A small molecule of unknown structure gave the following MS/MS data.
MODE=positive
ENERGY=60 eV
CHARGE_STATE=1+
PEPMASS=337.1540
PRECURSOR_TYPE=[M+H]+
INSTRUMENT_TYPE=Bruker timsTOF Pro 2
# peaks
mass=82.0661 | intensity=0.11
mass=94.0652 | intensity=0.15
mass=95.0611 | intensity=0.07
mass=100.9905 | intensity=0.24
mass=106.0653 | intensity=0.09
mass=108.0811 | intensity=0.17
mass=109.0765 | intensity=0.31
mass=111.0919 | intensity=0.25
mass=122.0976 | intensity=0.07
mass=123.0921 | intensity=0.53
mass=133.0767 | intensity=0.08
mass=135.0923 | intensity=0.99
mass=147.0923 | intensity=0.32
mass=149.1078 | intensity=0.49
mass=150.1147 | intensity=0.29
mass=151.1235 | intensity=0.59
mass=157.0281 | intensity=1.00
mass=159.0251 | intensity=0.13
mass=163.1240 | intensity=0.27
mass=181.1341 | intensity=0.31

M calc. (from [M+H]+): 337.1540 - 1.0073 = 336.1467 Da
Elemental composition C15H21ClN6O (+0.6 ppm, RDBE 8), picked from 53 formulas within 10 ppm.
Top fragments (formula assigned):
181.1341 C10H17N2O+, loss of C5H5ClN4
157.0281 C5H6ClN4+, loss of C10H16N2O
151.1235 C9H15N2+, loss of C6H7ClN4O
149.1078 C9H13N2+, loss of C6H9ClN4O
147.0923 C9H11N2+, loss of C6H11ClN4O
135.0923 C8H11N2+, loss of C7H11ClN4O
123.0921 C7H11N2+, loss of C8H11ClN4O
Explained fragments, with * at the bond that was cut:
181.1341 *C1CCOC1c1c(C)nn(C)c1C
157.0281 *CNc1ncnc(N)c1Cl
123.0921 *C(*)c1c(C)nn(C)c1C
Solution: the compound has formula C15H21ClN6O and SMILES Cc1nn(C)c(C)c1C1OCCC1CNc1ncnc(N)c1Cl.
